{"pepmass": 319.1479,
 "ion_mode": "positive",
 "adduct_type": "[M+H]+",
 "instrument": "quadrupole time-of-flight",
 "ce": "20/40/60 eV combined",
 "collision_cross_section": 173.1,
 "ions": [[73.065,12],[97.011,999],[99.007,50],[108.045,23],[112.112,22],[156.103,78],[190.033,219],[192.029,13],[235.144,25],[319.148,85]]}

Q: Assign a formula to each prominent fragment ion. 190.033 C10H8NOS+, 156.103 C8H14NO2+, 97.011 C5H5S+
The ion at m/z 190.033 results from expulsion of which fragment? C7H15NO
Determine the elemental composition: C17H22N2O2S
IHD? 8
Structure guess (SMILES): CC1CN(C(=O)c2cccn2Cc2cccs2)CC(C)(C)O1
